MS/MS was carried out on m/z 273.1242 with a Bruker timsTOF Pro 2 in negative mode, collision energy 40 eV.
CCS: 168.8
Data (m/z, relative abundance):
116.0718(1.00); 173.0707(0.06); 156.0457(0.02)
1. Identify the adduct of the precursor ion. [M-H]-
2. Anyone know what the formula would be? C15H18N2O3
3. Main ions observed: 173.0707 C10H9N2O-, 116.0718 C5H10NO2-
4. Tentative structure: CC(C)(CC(=O)O)NC(=O)Cn1ccc2ccccc21
